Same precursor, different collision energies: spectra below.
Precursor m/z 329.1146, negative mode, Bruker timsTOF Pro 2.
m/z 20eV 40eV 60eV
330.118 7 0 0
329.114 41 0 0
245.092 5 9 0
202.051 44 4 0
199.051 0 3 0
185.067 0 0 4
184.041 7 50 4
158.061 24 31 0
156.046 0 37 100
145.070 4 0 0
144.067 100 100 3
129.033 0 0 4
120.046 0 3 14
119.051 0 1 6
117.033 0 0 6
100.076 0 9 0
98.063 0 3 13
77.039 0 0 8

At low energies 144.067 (C6H10NO3-) dominates the spectrum; 156.046 (C10H6NO-) does so at high energies.
ADDUCT: [M-H]-
FRAGMENTS: 184.041 C11H6NO2-; 158.061 C10H8NO-; 156.046 C10H6NO-; 144.067 C6H10NO3-; 120.046 C7H6NO-; 98.063 C5H8NO-
FORMULA: C17H18N2O5
SMILES: O=C(O)CC1CN(C(=O)Cc2coc(-c3ccccc3)n2)CCO1
